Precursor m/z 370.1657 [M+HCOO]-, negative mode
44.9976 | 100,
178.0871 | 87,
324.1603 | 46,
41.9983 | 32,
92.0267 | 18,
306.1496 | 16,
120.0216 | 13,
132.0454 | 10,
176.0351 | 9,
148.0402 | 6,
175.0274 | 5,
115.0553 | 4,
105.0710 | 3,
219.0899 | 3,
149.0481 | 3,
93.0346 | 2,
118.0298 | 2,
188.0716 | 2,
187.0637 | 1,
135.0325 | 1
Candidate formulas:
C20H23NO3 (-0.9 ppm), C15H24ClN5O (+1.7 ppm), C15H26F3NOS (-3.8 ppm); 16 CHNOPSFCl formulas within 5 ppm
Molecular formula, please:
C20H23NO3
Determine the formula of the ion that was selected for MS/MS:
C21H24NO5-
Annotate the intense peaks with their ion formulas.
324.1603 C20H22NO3-, 306.1496 C20H20NO2-, 178.0871 C10H12NO2-, 92.0267 C6H4O-, 41.9983 CNO-
Which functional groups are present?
amide; alcohol; benzene ring
2D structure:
CC(C)Oc1ccc(C(=O)NCC2(O)Cc3ccccc3C2)cc1
Which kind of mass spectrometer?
Orbitrap ID-X, MSn scans merged into one pseudo-MS2
Collision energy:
stepped or merged NCE 15/20/40/60
